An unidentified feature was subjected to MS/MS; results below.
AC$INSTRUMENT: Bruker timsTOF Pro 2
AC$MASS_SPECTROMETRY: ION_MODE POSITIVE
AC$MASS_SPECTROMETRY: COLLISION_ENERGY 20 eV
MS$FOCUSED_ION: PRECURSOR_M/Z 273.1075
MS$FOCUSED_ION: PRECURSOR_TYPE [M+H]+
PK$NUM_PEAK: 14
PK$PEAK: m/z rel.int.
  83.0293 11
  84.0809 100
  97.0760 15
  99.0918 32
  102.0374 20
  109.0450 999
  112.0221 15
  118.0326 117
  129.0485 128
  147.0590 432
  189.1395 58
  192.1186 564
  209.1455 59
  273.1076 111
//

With [M+H]+ as the ion type, we get M = 273.1075 - 1.0073 = 272.1002.
29 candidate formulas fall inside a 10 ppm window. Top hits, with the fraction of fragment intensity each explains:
C10H11F3N6 +1.8 ppm, 67%
C12H17FN2O2S +2.7 ppm, 100%
C12H20N2OS2 -5.4 ppm, 76%
C15H16N2OS +6.9 ppm, 76%
C7H20N4O3S2 +9.3 ppm, 92%
Note: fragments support C12H17FN2O2S best. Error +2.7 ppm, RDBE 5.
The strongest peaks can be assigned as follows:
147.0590 C5H11N2OS+, loss of C7H7FO
129.0485 C5H9N2S+, loss of C7H9FO2
118.0326 C4H8NOS+, loss of C8H10FNO
109.0450 C7H6F+, loss of C5H12N2O2S; fluorobenzyl
84.0809 C5H10N+, loss of C7H8FNO2S; tetrahydropyridinium (piperidine type)
The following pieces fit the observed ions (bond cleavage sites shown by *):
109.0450 *Cc1ccc(F)cc1
On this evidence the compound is 1-[(4-fluorophenyl)methanesulfonyl]piperidin-3-amine (C12H17FN2O2S), SMILES NC1CCCN(S(=O)(=O)Cc2ccc(F)cc2)C1.
